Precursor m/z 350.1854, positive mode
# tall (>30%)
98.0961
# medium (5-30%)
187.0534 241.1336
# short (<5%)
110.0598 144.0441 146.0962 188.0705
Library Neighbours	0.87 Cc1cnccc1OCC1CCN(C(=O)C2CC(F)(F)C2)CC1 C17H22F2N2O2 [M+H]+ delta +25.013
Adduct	[M+H]+
Neutral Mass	349.1790
Candidate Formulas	C16H24ClN7 (-0.1 ppm), C13H27N5O4S (-0.7 ppm), C21H23N3O2 (-2.6 ppm), C14H28FN5S2 (+3.2 ppm); 18 CHNOPSFCl formulas within 5 ppm
Formula	C21H23N3O2
Fragments	241.1336 C15H17N2O+; 110.0598 C6H8NO+; 98.0961 C6H12N+
Instrument	Orbitrap ID-X
Collision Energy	30% (normalized)
